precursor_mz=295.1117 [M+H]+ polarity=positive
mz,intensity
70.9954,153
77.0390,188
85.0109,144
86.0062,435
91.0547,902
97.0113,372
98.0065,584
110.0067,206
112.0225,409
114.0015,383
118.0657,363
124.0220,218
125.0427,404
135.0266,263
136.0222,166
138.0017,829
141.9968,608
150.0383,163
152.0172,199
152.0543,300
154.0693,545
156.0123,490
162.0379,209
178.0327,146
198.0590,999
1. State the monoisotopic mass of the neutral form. 294.1038
2. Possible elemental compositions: C14H18N2O3S (+2.1 ppm), C12H20F2N2S2 (+2.8 ppm), C13H20ClFO4 (+3.4 ppm); 37 CHNOPSFCl formulas within 10 ppm
3. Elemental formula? C14H18N2O3S
4. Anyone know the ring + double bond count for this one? 7
5. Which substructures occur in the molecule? ester; lactam; thiazole
6. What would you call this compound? (5-oxopyrrolidin-3-yl)methyl 4-cyclopentyl-1,3-thiazole-5-carboxylate
7. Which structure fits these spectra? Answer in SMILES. O=C1CC(COC(=O)c2scnc2C2CCCC2)CN1
8. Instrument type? Bruker timsTOF Pro 2
9. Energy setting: 60 eV
10. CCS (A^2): 165.5
